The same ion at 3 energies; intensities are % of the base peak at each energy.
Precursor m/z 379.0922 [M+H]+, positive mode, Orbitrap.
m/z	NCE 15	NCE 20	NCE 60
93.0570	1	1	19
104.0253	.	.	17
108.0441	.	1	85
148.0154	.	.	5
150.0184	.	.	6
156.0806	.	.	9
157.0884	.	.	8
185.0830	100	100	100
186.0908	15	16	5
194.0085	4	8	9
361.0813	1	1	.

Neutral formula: C20H14N2O6. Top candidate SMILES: O=C(Nc1ccc(Oc2ccccc2)cc1)c1cccc([N+](=O)[O-])c1C(=O)O.
